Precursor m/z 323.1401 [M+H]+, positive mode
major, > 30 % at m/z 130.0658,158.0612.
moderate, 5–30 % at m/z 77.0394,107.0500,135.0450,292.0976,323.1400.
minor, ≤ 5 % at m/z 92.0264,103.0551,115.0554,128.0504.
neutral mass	322.1317
formula	C19H18N2O3
fragments	292.0976 C18H14NO3+, 158.0612 C10H8NO+, 135.0450 C8H7O2+, 130.0658 C9H8N+, 128.0504 C9H6N+, 107.0500 C7H7O+, 92.0264 C6H4O+, 77.0394 C6H5+
diagnostic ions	135.0450 = methylenedioxybenzyl or methoxybenzoyl, 77.0394 = phenyl
smiles	O=c1[nH]c2ccccc2cc1CN(C)C(=O)c1cccc(OC)c1
instrument	Bruker timsTOF Pro 2
collision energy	stepped 20/40/60 eV
